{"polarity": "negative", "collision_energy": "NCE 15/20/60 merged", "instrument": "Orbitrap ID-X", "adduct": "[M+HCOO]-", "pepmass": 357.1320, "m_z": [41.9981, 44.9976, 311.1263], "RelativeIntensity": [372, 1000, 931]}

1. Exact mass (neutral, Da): 312.1335
2. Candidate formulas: C17H19F3O2 (+0.3 ppm), C13H25ClO6 (-0.5 ppm), C15H16N6O2 (+1.0 ppm), C12H20ClF3N4 (+3.0 ppm); 22 CHNOPSFCl formulas within 5 ppm
3. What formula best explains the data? C15H16N6O2
4. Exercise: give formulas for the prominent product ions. 311.1263 C15H15N6O2-, 41.9981 CNO-
5. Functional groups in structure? imide, urea, benzene ring
6. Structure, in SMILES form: O=C1NCCN1C(=O)N1CC(n2cc(-c3ccccc3)nn2)C1
